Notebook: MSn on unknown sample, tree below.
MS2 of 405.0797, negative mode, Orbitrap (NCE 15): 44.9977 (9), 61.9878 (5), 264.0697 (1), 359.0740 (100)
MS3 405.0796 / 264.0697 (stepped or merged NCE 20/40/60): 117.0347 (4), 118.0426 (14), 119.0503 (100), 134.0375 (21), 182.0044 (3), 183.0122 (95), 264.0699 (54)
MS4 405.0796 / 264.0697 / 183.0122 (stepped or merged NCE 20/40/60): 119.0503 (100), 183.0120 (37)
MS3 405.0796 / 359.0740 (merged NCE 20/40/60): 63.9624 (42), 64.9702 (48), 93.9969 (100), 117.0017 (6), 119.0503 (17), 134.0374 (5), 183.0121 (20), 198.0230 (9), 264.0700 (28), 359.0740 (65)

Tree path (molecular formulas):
C15H21N2O7S2-, minus C2H7NO4S gives C13H14NO3S-, minus C5H7N gives C8H7O3S-
C15H21N2O7S2-, minus CH2O2 gives C14H19N2O5S2-
{"adduct": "[M+HCOO]-", "formula": "C14H20N2O5S2", "smiles": "N(C)S(=O)(=O)C1CCN(S(=O)(=O)c2cccc3c2OCC3)CC1"}
